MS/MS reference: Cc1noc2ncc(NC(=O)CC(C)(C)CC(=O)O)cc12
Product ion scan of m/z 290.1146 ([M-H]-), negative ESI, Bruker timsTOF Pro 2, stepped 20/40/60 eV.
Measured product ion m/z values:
{133.0285, 97} {160.0155, 56} {190.0622, 18} {230.0933, 12} {231.1015, 45} {246.1244, 17} {275.0907, 12} {290.1149, 100}
